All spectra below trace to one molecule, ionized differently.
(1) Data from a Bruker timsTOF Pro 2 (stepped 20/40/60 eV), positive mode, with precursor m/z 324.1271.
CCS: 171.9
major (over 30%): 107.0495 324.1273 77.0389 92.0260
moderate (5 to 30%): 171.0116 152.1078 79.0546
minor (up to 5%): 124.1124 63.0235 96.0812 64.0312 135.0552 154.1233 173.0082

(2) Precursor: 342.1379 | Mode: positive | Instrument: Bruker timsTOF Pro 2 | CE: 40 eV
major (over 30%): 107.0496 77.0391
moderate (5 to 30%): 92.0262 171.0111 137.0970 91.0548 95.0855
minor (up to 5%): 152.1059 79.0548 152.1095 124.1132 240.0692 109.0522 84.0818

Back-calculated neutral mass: 341.1304 from 324.1271 as [M+H-H2O]+; 341.1306 from 342.1379 as [M+H]+.
FORMULA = C16H23NO5S
FRAGMENTS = from the [M+H-H2O]+ precursor, 171.0116 C7H7O3S+; 152.1078 C9H14NO+; 107.0495 C7H7O+; 92.0260 C6H4O+; 77.0389 C6H5+
SMILES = COc1cccc(S(=O)(=O)N2CCCCC2CCCC(=O)O)c1
